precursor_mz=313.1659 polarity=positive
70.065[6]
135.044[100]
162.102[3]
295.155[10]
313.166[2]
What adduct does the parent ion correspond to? [M+H]+. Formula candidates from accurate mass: C17H20N4O2 (0.0 ppm), C13H25FO7 (+0.6 ppm), C17H28OS2 (+1.5 ppm), C12H20F4N4O (+4.2 ppm), C16H24O6 (+4.3 ppm); 17 CHNOPSFCl formulas within 5 ppm. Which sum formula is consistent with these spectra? C17H20N4O2. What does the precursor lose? H2O (water) to 295.155. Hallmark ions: 135.044 = methylenedioxybenzyl or methoxybenzoyl; 70.065 = pyrrolinium (proline/pyrrolidine immonium). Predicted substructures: amide, methoxy, benzene ring, pyrrolidine, pyrimidine. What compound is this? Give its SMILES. COc1ccccc1C(=O)NCc1nccc(N2CCCC2)n1. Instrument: Orbitrap ID-X. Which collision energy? NCE 45%.
